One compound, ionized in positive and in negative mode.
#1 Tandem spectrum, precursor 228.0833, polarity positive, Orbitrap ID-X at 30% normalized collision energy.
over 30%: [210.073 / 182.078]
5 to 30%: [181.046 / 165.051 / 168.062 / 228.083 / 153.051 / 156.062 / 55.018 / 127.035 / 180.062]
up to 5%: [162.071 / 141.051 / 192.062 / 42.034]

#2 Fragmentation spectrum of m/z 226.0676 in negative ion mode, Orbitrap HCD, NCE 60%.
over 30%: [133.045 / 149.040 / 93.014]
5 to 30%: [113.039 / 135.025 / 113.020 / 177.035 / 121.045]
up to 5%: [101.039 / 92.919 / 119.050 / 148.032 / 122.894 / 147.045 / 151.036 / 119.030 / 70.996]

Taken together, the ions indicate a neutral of 227.0760 from 228.0833 as [M+H]+; 227.0749 from 226.0676 as [M-H]-.
State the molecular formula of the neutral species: C11H11F2NO2
Label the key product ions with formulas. from the [M-H]- precursor, 149.040 C9H6FO-; 135.025 C8H4FO-; 133.045 C9H6F-; 113.020 C6H3F2-; 93.014 C6H2F-
Annotated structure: O=C(O)C1CNCC1c1ccc(F)cc1F
Best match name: (3S,4R)-4-(2,4-DIFLUOROPHENYL)PYRROLIDINE-3-CARBOXYLIC ACID
